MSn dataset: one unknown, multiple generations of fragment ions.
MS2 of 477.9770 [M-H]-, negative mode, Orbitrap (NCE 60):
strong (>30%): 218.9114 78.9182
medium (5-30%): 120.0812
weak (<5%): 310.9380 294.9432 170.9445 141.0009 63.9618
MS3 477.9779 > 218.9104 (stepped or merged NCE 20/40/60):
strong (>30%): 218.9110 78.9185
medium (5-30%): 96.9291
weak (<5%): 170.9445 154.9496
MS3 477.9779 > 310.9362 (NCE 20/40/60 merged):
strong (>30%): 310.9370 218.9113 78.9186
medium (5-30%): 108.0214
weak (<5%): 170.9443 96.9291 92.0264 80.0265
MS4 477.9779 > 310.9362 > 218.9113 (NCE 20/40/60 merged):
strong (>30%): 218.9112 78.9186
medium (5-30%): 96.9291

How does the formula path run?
C20H17BrNO4S2- -(C14H13NO2S)-> C6H4BrO2S-
FORMULA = C20H18BrNO4S2
SMILES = Cc1ccc(NS(=O)(=O)c2cccc(S(=O)(=O)c3ccc(Br)cc3)c2)c(C)c1
NAME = 3-[(4-bromophenyl)sulfonyl]-N-(2,4-dimethylphenyl)benzenesulfonamide
